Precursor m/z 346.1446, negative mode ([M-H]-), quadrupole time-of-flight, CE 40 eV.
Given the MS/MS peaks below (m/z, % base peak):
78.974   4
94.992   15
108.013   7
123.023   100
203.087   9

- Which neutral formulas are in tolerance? C9H24Cl2FN9 (+0.9 ppm), C10H21F4N7S (+1.0 ppm), C14H25N3O5S (+1.1 ppm); 61 CHNOPSFCl formulas within 10 ppm
- Empirical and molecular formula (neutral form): C14H25N3O5S
- What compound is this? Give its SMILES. CCN(CC(C)C#N)S(=O)(=O)N1CCC(COC)(C(=O)O)CC1
